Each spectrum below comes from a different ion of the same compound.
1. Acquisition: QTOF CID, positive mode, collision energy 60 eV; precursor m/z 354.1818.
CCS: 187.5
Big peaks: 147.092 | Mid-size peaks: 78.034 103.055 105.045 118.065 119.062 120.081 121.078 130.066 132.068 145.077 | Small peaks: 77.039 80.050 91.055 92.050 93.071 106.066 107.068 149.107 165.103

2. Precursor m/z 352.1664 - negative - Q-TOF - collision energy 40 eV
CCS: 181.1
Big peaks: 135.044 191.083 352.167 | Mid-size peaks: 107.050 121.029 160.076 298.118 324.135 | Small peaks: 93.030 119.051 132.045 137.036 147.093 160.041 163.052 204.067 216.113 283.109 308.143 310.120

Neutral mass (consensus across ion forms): 353.1745 from 354.1818 as [M+H]+, 353.1737 from 352.1664 as [M-H]-
{"formula": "C20H23N3O3", "fragments": "from the [M+H]+ precursor, 147.092 C9H11N2+, 130.066 C9H8N+, 120.081 C8H10N+, 119.062 C7H7N2+, 105.045 C6H5N2+", "smiles": "C1CCN(c2ccnc(C(=O)N3CCOC(c4cccc(O)c4)C3)c2)C1"}
